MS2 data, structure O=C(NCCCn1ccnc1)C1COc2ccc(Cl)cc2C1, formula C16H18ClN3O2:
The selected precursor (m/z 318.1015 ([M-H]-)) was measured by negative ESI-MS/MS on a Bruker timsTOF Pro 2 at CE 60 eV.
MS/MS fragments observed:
tall at m/z 167.027 [C9H8ClO-].
medium at m/z 153.010	131.049 [C9H7O-]	81.035 [C5H5O-]	67.030 [C3H3N2-].
CCS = 178.9
